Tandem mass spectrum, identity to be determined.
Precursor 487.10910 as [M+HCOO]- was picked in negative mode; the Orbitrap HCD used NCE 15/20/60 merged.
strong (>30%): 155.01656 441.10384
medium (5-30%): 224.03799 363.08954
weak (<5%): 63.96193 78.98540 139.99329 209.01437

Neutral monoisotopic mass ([M+HCOO]-): 487.10910 - 44.9982 = 442.1109 Da
formula_candidates=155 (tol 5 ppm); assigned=C21H19FN4O4S; error=-0.5 ppm; rdbe=14
Major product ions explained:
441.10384 C21H18FN4O4S-, loss of formic acid from the adduct (CH2O2)
224.03799 C10H10NO3S-, loss of C12H10FN3O3
155.01656 C7H7O2S-, loss of C15H13FN4O4
78.98540 CH3O2S-, loss of C21H17FN4O4
63.96193 O2S-, loss of C22H20FN4O4
Interpreted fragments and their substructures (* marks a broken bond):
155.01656 *c1ccc(S(C)(=O)=O)cc1
78.98540 *S(C)(=O)=O
Confirmed: c1cc(CN2C(=O)NC(C)(c3ccc(S(C)(=O)=O)cc3)C2=O)nn1-c1ccccc1F (C21H19FN4O4S).
